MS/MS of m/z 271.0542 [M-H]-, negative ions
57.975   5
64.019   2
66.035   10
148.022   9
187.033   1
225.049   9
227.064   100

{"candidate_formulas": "C13H14ClFO3 (-0.3 ppm), C14H12N2O2S (-1.7 ppm), C6H14ClFN6OS (-2.8 ppm), C9H15F2O5P (-3.8 ppm), C16H13ClO2 (+3.9 ppm); 20 CHNOPSFCl formulas within 5 ppm", "formula": "C14H12N2O2S", "smiles": "c1(C(=O)O)sc2nc(C)cc(C)c2c1-n1cccc1", "name": "4,6-dimethyl-3-(1H-pyrrol-1-yl)thieno[2,3-b]pyridine-2-carboxylic acid", "instrument": "Orbitrap ID-X, MSn scans merged into one pseudo-MS2", "collision_energy": "merged NCE 15/20/40/60"}
